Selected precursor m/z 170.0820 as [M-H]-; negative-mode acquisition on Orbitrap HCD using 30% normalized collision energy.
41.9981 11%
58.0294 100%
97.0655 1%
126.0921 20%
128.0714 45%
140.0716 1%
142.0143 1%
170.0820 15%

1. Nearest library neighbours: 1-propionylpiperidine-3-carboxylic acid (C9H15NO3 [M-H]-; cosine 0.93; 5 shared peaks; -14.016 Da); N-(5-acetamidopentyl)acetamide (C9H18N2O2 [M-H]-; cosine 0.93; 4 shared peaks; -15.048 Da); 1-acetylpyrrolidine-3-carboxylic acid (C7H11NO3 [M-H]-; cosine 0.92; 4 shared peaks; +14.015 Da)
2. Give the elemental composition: C8H13NO3
3. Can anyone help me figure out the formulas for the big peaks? 128.0714 C6H10NO2-, 126.0921 C7H12NO-, 58.0294 C2H4NO-, 41.9981 CNO-
4. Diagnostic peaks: 41.9981 = cyanate
5. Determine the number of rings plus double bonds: 3
6. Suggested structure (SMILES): CC(=O)N1CCC(C)(C(=O)O)C1
7. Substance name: 1-acetyl-3-methylpyrrolidine-3-carboxylic acid
